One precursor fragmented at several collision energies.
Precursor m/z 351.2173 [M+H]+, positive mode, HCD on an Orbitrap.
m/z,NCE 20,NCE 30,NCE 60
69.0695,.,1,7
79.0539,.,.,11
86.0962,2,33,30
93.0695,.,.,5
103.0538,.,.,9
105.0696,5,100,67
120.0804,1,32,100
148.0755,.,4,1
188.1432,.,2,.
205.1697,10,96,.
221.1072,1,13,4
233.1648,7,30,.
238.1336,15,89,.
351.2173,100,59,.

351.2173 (C21H27N4O+) rules the low-energy spectrum, and 120.0804 (C8H10N+) rules the high-energy one.
{"formula": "C21H26N4O", "smiles": "CC(C)(C)C(N)C(=O)NCc1cccc(Cn2cnc3ccccc32)c1"}
